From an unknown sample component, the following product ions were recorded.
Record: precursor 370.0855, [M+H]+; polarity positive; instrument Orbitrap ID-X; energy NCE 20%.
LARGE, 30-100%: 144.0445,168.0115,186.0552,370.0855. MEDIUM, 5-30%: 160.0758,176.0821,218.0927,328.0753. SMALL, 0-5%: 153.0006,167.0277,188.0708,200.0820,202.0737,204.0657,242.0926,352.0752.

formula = C18H15N3O4S
rdbe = 13
smiles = CC(=NNC(=O)c1c(-c2ccccc2)noc1C)c1ccc(C(=O)O)s1
name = 5-{N-[(5-methyl-3-phenyl-4-isoxazolyl)carbonyl]ethanehydrazonoyl}-2-thiophenecarboxylic acid
